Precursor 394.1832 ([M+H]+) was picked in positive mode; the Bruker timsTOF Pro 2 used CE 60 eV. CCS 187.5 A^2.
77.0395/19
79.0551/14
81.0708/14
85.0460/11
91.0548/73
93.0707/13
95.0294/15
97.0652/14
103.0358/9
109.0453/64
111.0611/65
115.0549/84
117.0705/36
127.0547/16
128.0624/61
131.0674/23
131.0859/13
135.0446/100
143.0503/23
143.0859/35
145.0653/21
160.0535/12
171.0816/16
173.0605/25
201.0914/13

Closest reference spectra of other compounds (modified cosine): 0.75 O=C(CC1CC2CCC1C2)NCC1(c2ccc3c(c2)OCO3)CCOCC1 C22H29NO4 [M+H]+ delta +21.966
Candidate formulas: C21H25F2NO4 (+1.9 ppm), C17H24FN7OS (+3.1 ppm), C21H28FNO3S (-3.7 ppm), C11H27Cl2F2N9 (+6.3 ppm); 85 CHNOPSFCl formulas within 10 ppm
So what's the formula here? C21H25F2NO4
Sum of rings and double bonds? 9
Functional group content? amide, benzene ring
Structure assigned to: N-{[4-(1,3-dioxaindan-5-yl)oxan-4-yl]methyl}-7,7-difluorobicyclo[4.1.0]heptane-2-carboxamide
What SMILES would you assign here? O=C(NCC1(c2ccc3c(c2)OCO3)CCOCC1)C1CCCC2C1C2(F)F
